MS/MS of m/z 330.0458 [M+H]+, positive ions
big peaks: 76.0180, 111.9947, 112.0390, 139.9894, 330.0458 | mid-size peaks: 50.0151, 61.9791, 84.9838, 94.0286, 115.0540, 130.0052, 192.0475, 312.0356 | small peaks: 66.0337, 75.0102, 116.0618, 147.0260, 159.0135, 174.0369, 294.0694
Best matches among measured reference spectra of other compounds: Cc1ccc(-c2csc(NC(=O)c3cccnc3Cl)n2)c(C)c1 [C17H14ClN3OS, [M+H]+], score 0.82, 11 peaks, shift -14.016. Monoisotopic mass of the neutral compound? 329.0390. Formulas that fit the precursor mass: C16H12ClN3OS (-1.3 ppm), C10H11ClF3N3O4 (-1.5 ppm), C9H11F4N5S2 (-2.1 ppm), C11H9F2N5O3S (-2.7 ppm); 45 CHNOPSFCl formulas within 5 ppm. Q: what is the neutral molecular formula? C16H12ClN3OS. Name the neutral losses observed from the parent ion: H2O (water) to 312.0356. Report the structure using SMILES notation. Cc1sc(NC(=O)c2cccnc2Cl)nc1-c1ccccc1. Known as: 2-chloro-N-(5-methyl-4-phenyl-1,3-thiazol-2-yl)pyridine-3-carboxamide. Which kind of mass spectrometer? Orbitrap ID-X, MSn scans merged into one pseudo-MS2. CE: stepped or merged NCE 20/40/45/60.
